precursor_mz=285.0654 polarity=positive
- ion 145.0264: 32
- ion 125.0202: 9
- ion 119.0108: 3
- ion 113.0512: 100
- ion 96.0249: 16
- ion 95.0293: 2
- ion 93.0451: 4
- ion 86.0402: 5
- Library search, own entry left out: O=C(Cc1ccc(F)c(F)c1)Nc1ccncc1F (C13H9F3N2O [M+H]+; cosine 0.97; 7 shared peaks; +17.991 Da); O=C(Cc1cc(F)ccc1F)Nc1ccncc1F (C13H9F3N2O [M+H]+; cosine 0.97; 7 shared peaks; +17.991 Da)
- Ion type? [M+H]+
- Formulas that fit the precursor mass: C13H8F4N2O (+3.0 ppm), C7H11ClF2N6O2 (-6.6 ppm), C10H15ClF2N2OS (+6.9 ppm), C9H14ClF5O2 (-7.5 ppm), C8H9FN8OS (-8.0 ppm); 48 CHNOPSFCl formulas within 10 ppm
- What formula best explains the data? C13H8F4N2O
- Assigned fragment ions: 145.0264 C7H4F3+, 125.0202 C7H3F2+, 113.0512 C5H6FN2+, 96.0249 C5H3FN+, 93.0451 C5H5N2+
- What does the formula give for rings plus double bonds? 9
- Which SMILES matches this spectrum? O=C(Cc1cc(F)c(F)cc1F)Nc1ccncc1F
- Common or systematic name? N-(3-fluoropyridin-4-yl)-2-(2,4,5-trifluorophenyl)acetamide
- Instrument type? Bruker timsTOF Pro 2
- Energy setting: 60 eV
- CCS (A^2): 161.0
